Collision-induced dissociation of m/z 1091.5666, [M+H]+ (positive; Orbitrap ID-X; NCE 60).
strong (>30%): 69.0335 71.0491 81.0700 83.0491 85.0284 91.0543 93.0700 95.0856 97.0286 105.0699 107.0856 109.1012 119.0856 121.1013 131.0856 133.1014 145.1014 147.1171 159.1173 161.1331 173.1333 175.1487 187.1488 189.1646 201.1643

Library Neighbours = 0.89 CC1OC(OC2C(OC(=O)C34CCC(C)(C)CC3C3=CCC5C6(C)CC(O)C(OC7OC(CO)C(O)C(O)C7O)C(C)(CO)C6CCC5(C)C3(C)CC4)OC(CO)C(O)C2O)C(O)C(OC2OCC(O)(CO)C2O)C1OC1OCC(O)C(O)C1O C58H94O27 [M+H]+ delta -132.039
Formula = C53H86O23
Fragments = 97.0286 C5H5O2+; 85.0284 C4H5O2+; 81.0700 C6H9+
Class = Lipids and lipid-like molecules > Prenol lipids
Np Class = Terpenoids > Triterpenoids > Oleanane triterpenoids
Smiles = CC1OC(OC2C(OC(=O)C34CCC(C)(C)CC3C3=CCC5C6(C)CC(O)C(OC7OC(CO)C(O)C(O)C7O)C(C)(CO)C6CCC5(C)C3(C)CC4)OC(CO)C(O)C2O)C(O)C(O)C1OC1OCC(O)C(O)C1O
Name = Polygalasaponin F
Main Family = Polygalaceae
